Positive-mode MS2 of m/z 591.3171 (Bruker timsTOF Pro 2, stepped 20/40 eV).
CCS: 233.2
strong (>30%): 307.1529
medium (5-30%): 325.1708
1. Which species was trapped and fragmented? [2M+Na]+
2. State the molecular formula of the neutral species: C16H20N4O
3. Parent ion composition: C32H40N8NaO2+
4. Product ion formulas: 307.1529 C16H20N4NaO+
